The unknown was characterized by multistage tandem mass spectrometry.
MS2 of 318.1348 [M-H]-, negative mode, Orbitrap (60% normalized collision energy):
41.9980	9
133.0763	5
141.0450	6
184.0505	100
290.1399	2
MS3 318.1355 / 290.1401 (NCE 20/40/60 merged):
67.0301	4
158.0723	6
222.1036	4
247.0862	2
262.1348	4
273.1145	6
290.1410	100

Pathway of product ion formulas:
C18H16N5O-, minus CO gives C17H16N5-
formula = C18H17N5O
smiles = O=C(Nc1cccc(-c2ccn[nH]2)c1)c1ncnc2c1CCCC2
